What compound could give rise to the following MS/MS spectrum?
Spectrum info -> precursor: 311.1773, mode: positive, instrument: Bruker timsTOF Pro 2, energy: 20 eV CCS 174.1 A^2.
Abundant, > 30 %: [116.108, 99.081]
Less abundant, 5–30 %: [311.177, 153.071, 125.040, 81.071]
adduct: [M+H]+
neutral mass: 310.1693
precursor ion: C16H24FN2O3+
fragments: 153.071 C9H10FO+, 125.040 C7H6FO+, 116.108 C6H14NO+, 99.081 C6H11O+, 81.071 C6H9+
formula: C16H23FN2O3
rdbe: 6
groups: urea, benzene ring, aryl fluoride
smiles: CCOc1ccc(CNC(=O)NC2CCCOCC2)cc1F
name: 3-[(4-ethoxy-3-fluorophenyl)methyl]-1-(oxepan-4-yl)urea
